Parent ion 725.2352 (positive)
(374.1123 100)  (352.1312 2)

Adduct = [2M+Na]+
Formula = C19H17N3O4
Instrument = Bruker timsTOF Pro 2
Collision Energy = 20 eV
Ccs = 261.6
